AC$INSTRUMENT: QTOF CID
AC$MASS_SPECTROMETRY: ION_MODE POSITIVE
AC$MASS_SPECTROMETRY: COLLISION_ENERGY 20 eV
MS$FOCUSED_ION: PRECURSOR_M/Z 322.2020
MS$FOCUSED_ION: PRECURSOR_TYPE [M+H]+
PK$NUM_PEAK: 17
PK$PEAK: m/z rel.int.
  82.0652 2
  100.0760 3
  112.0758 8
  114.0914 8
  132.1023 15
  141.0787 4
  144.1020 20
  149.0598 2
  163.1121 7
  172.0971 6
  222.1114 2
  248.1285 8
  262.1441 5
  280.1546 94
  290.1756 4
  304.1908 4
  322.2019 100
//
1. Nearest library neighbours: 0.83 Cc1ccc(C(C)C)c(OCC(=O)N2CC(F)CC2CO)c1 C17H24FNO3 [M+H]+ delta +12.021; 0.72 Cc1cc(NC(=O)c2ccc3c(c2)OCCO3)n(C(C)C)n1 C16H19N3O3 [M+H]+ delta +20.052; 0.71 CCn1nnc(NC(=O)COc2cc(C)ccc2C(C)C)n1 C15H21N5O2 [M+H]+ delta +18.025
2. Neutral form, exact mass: 321.1940
3. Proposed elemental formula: C18H27NO4
4. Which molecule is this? 1-[(2S,4R)-2-(hydroxymethyl)-4-methoxypyrrolidin-1-yl]-2-[5-methyl-2-(propan-2-yl)phenoxy]ethan-1-one
5. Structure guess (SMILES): COC1CC(CO)N(C(=O)COc2cc(C)ccc2C(C)C)C1
